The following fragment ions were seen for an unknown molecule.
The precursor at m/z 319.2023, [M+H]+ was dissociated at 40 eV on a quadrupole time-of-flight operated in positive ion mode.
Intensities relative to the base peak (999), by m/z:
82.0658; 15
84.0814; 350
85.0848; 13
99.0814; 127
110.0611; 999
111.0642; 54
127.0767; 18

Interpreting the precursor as [M+H]+ gives M = 319.2023 - 1.0073, i.e. 318.1950 Da.
Candidates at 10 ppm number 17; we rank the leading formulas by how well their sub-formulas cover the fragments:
C11H26N8OS 0.0 ppm, 96%
C15H27FN2O4 -1.5 ppm, 96%
C18H26N2O3 +2.1 ppm, 96%
C12H27N6O2P +5.4 ppm, 96%
Equal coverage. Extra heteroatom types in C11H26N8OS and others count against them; C18H26N2O3 stands (+2.1 ppm, RDBE 7).
MS2 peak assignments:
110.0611 C6H8NO+, loss of C12H19NO2
99.0814 C6H11O+, loss of C12H16N2O2
84.0814 C5H10N+, loss of C13H17NO3; tetrahydropyridinium (piperidine type)
The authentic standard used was 3-methyl-4-{[1-(2-methyloxane-3-carbonyl)piperidin-4-yl]oxy}pyridine, C18H26N2O3, SMILES O(c1ccncc1C)C1CCN(C(=O)C2CCCOC2C)CC1.
